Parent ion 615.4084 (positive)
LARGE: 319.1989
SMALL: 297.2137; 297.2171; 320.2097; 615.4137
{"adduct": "[2M+Na]+", "neutral_mass": "296.2100", "formula": "C16H28N2O3", "instrument": "Bruker timsTOF Pro 2", "collision_energy": "20 eV", "ccs": "259.8"}
